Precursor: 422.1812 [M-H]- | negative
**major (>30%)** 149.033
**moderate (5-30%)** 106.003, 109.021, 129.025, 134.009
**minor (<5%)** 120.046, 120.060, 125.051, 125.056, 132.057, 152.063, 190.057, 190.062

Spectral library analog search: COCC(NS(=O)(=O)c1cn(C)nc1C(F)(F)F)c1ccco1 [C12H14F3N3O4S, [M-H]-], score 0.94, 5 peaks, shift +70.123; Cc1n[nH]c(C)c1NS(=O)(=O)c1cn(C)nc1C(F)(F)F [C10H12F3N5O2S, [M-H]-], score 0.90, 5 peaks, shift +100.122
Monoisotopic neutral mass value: 423.1882
Molecular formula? C20H24F3N5O2
Peak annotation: 149.033 C5H4F3N2-, 109.021 C5H2FN2-
What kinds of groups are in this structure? amide; urea; benzene ring; piperidine; pyrazole; trifluoromethyl
Deduced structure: CN(Cc1cn(C)nc1C(F)(F)F)C(=O)NC1CCCN(C(=O)c2ccccc2)C1
Name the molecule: 1-(1-benzoylpiperidin-3-yl)-3-methyl-3-{[1-methyl-3-(trifluoromethyl)-1H-pyrazol-4-yl]methyl}urea
Instrument: Bruker timsTOF Pro 2
Which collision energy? 60 eV
Collision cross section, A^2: 193.3
